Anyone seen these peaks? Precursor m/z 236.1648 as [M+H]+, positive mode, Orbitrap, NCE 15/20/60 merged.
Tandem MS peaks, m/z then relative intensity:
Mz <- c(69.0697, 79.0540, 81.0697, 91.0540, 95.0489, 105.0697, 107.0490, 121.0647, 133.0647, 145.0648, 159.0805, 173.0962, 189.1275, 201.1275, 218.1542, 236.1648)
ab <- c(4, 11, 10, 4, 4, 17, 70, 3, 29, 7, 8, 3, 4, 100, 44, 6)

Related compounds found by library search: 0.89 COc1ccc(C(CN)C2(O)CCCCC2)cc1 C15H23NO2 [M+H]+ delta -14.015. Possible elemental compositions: C14H21NO2 (+1.3 ppm), C7H21N7S (-1.7 ppm), C9H22ClN5 (+4.9 ppm); 4 CHNOPSFCl formulas within 5 ppm. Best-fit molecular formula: C14H21NO2. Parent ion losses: H2O (water) to 218.1542. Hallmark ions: 91.0540 = benzyl/tropylium. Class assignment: Organic oxygen compounds > Organooxygen compounds > Alcohols and polyols. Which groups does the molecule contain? phenol, alcohol, primary amine, benzene ring. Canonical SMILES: NCC(c1ccc(O)cc1)C1(O)CCCCC1.
